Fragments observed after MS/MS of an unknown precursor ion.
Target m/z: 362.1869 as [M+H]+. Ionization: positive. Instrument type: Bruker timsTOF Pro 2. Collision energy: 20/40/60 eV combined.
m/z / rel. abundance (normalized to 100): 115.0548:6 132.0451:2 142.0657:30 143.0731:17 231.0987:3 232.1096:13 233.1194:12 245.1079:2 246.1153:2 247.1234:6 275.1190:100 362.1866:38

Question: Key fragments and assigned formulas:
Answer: 275.1190 C18H15N2O+; 143.0731 C10H9N+; 142.0657 C10H8N+
Question: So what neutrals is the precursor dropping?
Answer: C4H9NO (morpholine) to 275.1190
Question: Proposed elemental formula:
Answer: C22H23N3O2
Question: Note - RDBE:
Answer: 13
Question: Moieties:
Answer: amide; aniline nitrogen; benzene ring; pyridine; morpholine
Question: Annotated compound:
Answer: 2-methyl-5-(morpholine-4-carbonyl)-N-[(quinolin-3-yl)methyl]aniline
Question: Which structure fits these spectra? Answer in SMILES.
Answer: c1(C)ccc(C(=O)N2CCOCC2)cc1NCc1cnc2ccccc2c1
